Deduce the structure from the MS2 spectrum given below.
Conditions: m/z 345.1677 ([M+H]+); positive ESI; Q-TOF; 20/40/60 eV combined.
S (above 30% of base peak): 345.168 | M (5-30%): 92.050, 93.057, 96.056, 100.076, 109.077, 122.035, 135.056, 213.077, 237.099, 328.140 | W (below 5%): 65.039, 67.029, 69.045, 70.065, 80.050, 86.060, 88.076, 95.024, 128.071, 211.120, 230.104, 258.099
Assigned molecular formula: C16H20N6O3. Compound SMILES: O=C(NCc1cccnc1)Nc1cnn(CC(=O)N2CCOCC2)c1.
